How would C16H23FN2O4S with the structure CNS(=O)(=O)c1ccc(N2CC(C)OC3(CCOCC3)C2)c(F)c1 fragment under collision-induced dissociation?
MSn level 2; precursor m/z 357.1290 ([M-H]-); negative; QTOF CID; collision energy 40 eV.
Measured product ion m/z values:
{"peakList": [[357.130,100],[293.168,54],[203.099,41],[151.068,40],[177.084,15],[264.141,12],[93.997,8],[233.111,6],[280.135,4],[183.093,3],[328.103,2],[150.072,2]]}
